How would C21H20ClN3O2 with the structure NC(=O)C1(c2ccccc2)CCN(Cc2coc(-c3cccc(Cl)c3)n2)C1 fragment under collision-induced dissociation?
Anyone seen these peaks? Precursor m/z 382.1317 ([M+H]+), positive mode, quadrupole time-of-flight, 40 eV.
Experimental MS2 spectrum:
masses <- c(102.046, 137.016, 138.995, 144.081, 145.089, 164.026, 192.021, 337.111)
heights <- c(38, 1000, 27, 66, 174, 377, 315, 59)
